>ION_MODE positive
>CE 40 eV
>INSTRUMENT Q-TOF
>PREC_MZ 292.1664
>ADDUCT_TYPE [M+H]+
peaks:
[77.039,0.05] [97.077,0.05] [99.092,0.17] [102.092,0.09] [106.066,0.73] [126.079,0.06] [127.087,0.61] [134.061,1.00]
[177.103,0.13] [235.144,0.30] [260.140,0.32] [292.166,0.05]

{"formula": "C15H21N3O3", "fragments": "260.140 C14H18N3O2+; 235.144 C13H19N2O2+; 134.061 C8H8NO+; 127.087 C6H11N2O+; 106.066 C7H8N+", "smiles": "COCCN1CCN(C(=O)Cc2ccc(C)nc2)CC1=O", "name": "1-(2-methoxyethyl)-4-[2-(6-methylpyridin-3-yl)acetyl]piperazin-2-one"}
